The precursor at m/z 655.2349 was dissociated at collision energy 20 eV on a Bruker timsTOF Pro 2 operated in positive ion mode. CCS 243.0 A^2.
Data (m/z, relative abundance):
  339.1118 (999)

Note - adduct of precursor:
[2M+Na]+
What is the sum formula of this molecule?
C17H17FN2O3
Which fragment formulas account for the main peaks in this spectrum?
339.1118 C17H17FN2NaO3+
